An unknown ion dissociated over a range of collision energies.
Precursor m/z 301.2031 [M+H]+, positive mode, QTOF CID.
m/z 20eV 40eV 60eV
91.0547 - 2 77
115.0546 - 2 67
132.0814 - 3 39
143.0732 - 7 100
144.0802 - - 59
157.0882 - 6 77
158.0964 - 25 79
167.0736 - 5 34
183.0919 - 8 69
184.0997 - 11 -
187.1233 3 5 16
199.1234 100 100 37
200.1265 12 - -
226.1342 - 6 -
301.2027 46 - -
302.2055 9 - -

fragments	199.1234 C13H15N2+, 187.1233 C12H15N2+, 184.0997 C12H12N2+, 183.0919 C12H11N2+, 167.0736 C12H9N+, 91.0547 C7H7+
formula	C17H24N4O
smiles	c1cccc(C)c1-n1nc(C)c(CNC(=O)CN(C)C)c1C
